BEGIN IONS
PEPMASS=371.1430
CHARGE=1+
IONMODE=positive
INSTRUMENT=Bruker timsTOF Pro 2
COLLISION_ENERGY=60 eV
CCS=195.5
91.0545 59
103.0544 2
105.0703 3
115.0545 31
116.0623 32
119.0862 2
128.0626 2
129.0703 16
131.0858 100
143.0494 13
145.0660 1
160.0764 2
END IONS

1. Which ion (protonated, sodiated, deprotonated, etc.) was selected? [M+H]+
2. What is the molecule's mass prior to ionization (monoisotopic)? 370.1351
3. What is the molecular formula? C20H22N2O3S
4. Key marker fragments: 91.0545 = benzyl/tropylium
5. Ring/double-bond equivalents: 11
6. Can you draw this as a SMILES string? Cc1cccc2c1CCC2NC(=O)c1cc2c(c(S(N)(=O)=O)c1)CCC2
